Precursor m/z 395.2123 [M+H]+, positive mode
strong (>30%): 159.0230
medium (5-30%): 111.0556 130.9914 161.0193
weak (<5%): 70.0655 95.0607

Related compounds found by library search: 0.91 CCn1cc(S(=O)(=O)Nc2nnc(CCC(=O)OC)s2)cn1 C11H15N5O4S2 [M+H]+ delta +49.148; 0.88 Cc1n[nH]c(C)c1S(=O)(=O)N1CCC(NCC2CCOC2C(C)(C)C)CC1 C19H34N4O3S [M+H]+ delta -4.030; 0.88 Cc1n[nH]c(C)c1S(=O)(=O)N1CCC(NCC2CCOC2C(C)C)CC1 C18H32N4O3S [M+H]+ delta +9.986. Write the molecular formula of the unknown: C19H30N4O3S. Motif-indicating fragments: 70.0655 = pyrrolinium (proline/pyrrolidine immonium). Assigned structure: CCn1cc(S(=O)(=O)N2CCCC2C(=O)N2CCCC2C2CCCC2)cn1. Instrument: Bruker timsTOF Pro 2. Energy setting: 60 eV. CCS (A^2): 194.8.
